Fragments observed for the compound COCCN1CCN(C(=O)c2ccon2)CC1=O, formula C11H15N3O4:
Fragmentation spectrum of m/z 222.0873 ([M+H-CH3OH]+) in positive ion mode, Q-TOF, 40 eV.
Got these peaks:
below 5%:
194.059	180.078	165.065	127.087	121.038	97.040	85.053
5-30%:
222.088	192.078	166.098	164.084	139.051	109.078	99.069	98.061	97.076	95.061	70.029
above 30% of base peak:
125.072	96.008
CCS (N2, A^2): 145.6
